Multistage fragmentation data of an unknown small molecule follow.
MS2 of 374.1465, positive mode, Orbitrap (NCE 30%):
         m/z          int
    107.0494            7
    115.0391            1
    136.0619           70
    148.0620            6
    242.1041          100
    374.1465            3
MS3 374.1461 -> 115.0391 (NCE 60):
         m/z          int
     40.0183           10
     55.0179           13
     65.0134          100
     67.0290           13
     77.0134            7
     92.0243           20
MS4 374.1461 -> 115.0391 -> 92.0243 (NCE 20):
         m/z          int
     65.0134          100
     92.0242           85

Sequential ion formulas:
C17H20N5O5+ -(C12H13N5O2)-> C5H7O3+
1. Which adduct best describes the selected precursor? [M+H]+
2. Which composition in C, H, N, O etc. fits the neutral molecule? C17H19N5O5
3. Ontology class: Nucleosides, nucleotides, and analogues / Purine nucleosides
4. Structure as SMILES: OCC1OC(n2cnc3c(NCc4ccc(O)cc4)ncnc32)C(O)C1O
5. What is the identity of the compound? N6-(4-Hydroxybenzyl)-adenosine
